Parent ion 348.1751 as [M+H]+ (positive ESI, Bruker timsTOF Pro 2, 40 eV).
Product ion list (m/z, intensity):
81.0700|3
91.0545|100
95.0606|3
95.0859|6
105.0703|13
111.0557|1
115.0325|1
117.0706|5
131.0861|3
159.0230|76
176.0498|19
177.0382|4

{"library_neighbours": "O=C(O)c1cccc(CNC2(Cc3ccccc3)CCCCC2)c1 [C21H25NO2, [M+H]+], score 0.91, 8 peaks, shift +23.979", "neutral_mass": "347.1667", "formula": "C18H25N3O2S", "fragments": "117.0706 C9H9+, 105.0703 C8H9+, 95.0859 C7H11+, 91.0545 C7H7+, 81.0700 C6H9+", "groups": "sulfonamide, benzene ring, imidazole", "smiles": "Cc1nc(S(=O)(=O)NCC2(c3ccccc3)CCCCC2)cn1C"}
